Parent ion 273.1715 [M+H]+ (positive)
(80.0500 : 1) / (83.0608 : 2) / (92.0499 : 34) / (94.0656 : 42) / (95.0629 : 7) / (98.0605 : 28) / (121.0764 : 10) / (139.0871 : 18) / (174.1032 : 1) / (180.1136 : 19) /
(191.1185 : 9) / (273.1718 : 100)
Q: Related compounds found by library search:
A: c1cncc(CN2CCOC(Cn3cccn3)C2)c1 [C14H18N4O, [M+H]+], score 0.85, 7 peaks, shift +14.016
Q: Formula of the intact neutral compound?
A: C15H20N4O
Q: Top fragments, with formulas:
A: 191.1185 C11H15N2O+; 180.1136 C9H14N3O+; 139.0871 C7H11N2O+; 121.0764 C7H9N2+; 98.0605 C5H8NO+; 94.0656 C6H8N+; 92.0499 C6H6N+
Q: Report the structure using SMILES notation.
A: Cc1cnn(CC2CN(Cc3cccnc3)CCO2)c1
Q: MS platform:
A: Bruker timsTOF Pro 2
Q: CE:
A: 20/40/60 eV combined
Q: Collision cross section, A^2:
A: 159.1
